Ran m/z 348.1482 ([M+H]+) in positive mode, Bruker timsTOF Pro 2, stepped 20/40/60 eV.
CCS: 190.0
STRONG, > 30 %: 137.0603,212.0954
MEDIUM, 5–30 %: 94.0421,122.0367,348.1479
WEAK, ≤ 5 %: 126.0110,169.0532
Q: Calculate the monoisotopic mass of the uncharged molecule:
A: 347.1401
Q: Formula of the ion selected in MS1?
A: C18H23ClN3O2+
Q: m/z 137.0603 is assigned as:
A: C8H9O2+
Q: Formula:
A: C18H22ClN3O2
Q: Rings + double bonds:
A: 9
Q: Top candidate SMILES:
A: COc1cc(CN2CCN(Cc3ccc(Cl)cn3)CC2)ccc1O
